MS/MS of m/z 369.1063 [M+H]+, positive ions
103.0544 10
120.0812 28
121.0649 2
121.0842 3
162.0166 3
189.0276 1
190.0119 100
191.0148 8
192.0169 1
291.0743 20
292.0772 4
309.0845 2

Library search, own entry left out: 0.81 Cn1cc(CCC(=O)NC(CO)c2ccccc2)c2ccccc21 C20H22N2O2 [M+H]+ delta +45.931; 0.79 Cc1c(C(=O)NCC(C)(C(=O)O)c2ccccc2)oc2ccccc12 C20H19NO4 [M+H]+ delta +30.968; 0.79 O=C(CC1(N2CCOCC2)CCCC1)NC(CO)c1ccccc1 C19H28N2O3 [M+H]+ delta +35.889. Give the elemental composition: C17H15F3N2O4. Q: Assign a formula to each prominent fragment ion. 291.0743 C15H10F3N2O+, 190.0119 C7H3F3NO2+, 120.0812 C8H10N+. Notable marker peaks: 120.0812 = phenylalanine immonium. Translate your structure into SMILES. COC(=O)C(Cc1ccccc1)NC(=O)c1ccc(C(F)(F)F)[nH]c1=O. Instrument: Bruker timsTOF Pro 2. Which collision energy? 40 eV. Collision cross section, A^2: 175.6.
